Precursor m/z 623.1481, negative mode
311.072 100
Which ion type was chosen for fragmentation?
[2M-H]-
Proposed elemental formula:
C13H16N2O5S
Instrument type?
Bruker timsTOF Pro 2
Collision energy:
20 eV
CCS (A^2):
226.8
